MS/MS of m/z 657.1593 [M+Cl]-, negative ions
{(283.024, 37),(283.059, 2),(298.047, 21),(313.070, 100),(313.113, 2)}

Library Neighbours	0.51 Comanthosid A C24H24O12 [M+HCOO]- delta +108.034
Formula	C29H34O15
Precursor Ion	C29H34ClO15-
Class	Flavonoids / Flavonoid glycosides
Np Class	Shikimates and Phenylpropanoids; Flavonoids
Smiles	COc1ccc(-c2cc(=O)c3c(O)c(OC)c(OC4OC(COC5OC(C)C(O)C(O)C5O)C(O)C(O)C4O)cc3o2)cc1
Name	Pectolinarin
Instrument	Orbitrap ID-X
Collision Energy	merged NCE 20/30/60
